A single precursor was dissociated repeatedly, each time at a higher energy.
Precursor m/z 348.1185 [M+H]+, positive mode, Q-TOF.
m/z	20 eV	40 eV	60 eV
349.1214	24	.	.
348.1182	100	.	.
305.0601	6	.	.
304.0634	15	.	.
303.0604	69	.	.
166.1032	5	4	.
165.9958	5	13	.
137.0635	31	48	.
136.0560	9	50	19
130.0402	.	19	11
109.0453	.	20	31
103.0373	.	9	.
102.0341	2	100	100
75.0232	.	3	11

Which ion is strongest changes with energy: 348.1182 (C17H19FN3O2S+) at the low end, 102.0341 (C7H4N+) at the high end.
Provide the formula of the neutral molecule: C17H18FN3O2S. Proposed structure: CN(C)C(CNS(=O)(=O)c1cccc(C#N)c1)c1cccc(F)c1.
